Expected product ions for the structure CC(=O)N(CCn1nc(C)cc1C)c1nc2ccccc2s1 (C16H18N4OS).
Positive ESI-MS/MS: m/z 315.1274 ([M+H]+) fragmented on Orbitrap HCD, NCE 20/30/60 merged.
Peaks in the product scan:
MZ <- c(109.0102, 123.0915, 136.0213, 150.0370, 177.0481, 219.0588, 273.1171, 315.1269)
relInt <- c(3, 3, 7, 11, 100, 50, 41, 25)
